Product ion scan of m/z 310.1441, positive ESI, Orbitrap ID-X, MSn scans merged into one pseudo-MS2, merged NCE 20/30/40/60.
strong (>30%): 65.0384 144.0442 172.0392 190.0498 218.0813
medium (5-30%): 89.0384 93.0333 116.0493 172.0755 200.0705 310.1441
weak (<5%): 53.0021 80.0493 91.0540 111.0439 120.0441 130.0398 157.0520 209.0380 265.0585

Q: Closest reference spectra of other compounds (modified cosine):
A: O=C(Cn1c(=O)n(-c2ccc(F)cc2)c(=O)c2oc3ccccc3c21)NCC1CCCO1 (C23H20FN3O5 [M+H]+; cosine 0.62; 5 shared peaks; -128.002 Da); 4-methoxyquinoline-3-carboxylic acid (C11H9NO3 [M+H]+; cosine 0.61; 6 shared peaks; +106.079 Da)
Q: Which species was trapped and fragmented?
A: [M+H]+
Q: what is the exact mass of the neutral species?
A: 309.1365
Q: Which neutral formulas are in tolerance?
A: C19H19NO3 (+1.1 ppm), C12H19N7OS (-1.2 ppm), C12H25ClN3O2P (-1.5 ppm), C16H20FNO4 (-2.6 ppm); 16 CHNOPSFCl formulas within 5 ppm
Q: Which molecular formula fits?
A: C19H19NO3
Q: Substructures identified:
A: imide; benzene ring
Q: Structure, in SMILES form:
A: CCOc1ccccc1N1C(=O)C2C3C=CC(C4CC34)C2C1=O
